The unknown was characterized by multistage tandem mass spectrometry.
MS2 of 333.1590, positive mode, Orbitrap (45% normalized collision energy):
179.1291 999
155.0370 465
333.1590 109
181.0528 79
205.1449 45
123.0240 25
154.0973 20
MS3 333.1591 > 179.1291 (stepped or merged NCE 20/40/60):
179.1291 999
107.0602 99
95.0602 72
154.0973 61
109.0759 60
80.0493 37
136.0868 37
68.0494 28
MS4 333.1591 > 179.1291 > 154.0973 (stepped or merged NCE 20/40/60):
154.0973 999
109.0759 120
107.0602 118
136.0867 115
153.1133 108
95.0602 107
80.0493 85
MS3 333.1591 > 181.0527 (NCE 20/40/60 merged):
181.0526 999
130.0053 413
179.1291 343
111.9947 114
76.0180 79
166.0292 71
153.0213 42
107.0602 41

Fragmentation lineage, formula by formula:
C16H22ClN6+ -(C7H7ClN2)-> C9H15N4+
C16H22ClN6+ -(C7H12N4)-> C9H10ClN2+
Q: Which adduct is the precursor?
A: [M+H]+
Q: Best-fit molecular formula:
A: C16H21ClN6
Q: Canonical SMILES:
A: Cc1cc(N(C)C)nc(N2CCN(c3ccc(Cl)cn3)CC2)n1
